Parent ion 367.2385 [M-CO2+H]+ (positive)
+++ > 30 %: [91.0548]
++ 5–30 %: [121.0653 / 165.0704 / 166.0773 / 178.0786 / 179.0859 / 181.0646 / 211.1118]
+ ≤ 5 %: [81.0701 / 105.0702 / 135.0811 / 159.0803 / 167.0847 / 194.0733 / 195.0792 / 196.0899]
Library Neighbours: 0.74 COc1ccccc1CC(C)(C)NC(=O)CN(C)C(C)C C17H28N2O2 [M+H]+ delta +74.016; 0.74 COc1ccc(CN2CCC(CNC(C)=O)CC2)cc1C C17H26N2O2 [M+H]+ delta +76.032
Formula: C24H30N2O4
Diagnostic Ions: 91.0548 = benzyl/tropylium
Smiles: COc1ccc(C2CCCCCN2C(=O)C(C)NC(=O)OCc2ccccc2)cc1
Instrument: Bruker timsTOF Pro 2
Collision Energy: 60 eV
Ccs: 184.3
